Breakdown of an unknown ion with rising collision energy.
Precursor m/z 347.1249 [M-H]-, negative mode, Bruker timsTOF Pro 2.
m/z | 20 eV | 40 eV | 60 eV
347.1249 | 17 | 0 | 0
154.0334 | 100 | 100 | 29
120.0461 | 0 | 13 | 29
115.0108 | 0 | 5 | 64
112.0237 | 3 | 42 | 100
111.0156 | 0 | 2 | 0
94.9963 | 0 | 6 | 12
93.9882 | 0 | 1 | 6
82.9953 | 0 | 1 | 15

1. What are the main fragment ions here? 154.0334 C7H8NOS-; 94.9963 C5H3S-; 82.9953 C4H3S-
2. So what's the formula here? C18H21FN2O2S
3. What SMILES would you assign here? c1(C(C)(C)CNC(=O)c2ccc(CNC(C)=O)s2)ccc(F)cc1
